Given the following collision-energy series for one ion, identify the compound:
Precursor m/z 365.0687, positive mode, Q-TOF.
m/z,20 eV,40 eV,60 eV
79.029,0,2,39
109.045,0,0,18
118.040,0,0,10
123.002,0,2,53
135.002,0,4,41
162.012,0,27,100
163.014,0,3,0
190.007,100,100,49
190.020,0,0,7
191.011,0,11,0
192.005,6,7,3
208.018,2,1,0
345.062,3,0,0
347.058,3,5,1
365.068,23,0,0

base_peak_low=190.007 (C8H4N3OS+); base_peak_high=162.012 (C7H4N3S+)
The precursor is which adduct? [M+H]+
Molecular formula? C16H11F3N4OS
Candidate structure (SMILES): Cc1ccc(NC(=O)c2csc(-c3cnccn3)n2)cc1C(F)(F)F
Compound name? N-[4-methyl-3-(trifluoromethyl)phenyl]-2-(pyrazin-2-yl)-1,3-thiazole-4-carboxamide
